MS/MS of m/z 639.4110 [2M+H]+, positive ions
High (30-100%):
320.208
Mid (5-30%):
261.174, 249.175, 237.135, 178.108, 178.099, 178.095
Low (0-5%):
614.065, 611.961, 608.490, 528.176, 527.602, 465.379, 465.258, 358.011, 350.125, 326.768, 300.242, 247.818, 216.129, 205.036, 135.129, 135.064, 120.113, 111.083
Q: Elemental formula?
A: C16H25N5O2
Q: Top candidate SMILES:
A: CC(=O)N1CC(C(=O)N2CCCCC2c2n[nH]c(C(C)C)n2)C1
Q: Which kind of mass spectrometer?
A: Bruker timsTOF Pro 2
Q: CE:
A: 20/40/60 eV combined
Q: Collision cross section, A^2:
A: 234.8
